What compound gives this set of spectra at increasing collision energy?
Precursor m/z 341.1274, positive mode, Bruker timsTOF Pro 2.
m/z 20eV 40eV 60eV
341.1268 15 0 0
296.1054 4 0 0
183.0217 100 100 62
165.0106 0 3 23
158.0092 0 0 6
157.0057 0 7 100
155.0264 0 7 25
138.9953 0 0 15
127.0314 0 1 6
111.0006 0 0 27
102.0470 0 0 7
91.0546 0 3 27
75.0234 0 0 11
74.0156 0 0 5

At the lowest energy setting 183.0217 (C9H8ClO2+) is the base peak; at the highest, 157.0057 (C7H6ClO2+) is.
Adduct	[M+H]+
Fragments	183.0217 C9H8ClO2+, 165.0106 C9H6ClO+, 157.0057 C7H6ClO2+, 155.0264 C8H8ClO+, 138.9953 C7H4ClO+, 111.0006 C6H4Cl+, 91.0546 C7H7+, 75.0234 C6H3+
Formula	C16H21ClN2O4
Smiles	COCC1(C(N)=O)CCCN1Cc1cc(Cl)c2c(c1)OCCO2
Name	1-[(8-chloro-2,3-dihydro-1,4-benzodioxin-6-yl)methyl]-2-(methoxymethyl)pyrrolidine-2-carboxamide
